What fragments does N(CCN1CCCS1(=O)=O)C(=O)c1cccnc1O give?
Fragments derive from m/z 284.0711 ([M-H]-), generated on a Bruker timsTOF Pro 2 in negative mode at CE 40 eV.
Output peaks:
large (> 30 %): 91.981	120.012	192.078
medium (5–30 %): 64.970	94.029	137.036	150.044	163.051
Ion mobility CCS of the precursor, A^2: 159.7
